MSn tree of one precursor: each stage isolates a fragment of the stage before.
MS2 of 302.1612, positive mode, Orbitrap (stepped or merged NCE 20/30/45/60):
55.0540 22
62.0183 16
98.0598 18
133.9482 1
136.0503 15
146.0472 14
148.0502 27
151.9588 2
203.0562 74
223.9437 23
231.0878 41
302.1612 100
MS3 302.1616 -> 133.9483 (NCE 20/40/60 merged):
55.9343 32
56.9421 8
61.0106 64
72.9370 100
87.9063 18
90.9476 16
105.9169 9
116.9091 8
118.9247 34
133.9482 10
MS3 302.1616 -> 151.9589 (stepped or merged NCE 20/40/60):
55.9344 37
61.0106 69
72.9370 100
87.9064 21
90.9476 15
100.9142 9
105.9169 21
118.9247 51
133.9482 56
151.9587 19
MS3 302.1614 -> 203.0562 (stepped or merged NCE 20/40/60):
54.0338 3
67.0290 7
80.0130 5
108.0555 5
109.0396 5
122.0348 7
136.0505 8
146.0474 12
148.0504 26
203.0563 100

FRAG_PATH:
C15H20N5O2+ -(C6H13N)-> C9H7N4O2+
{"adduct": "[M+H]+", "formula": "C15H19N5O2", "smiles": "CCOc1ccc(-n2ncc(C(=O)N3CCCC3)c2C)nn1"}
